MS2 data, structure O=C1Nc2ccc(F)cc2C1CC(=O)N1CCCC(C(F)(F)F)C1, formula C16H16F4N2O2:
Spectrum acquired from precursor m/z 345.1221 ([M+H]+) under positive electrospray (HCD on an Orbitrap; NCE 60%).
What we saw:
44.0496:2[C2H6N+] 121.0286:2[C7H5O2+] 136.0559:4[C8H7FN+] 146.0402:17[C9H5FN+] 154.0839:20[C6H11F3N+] 164.0508:100[C9H7FNO+]
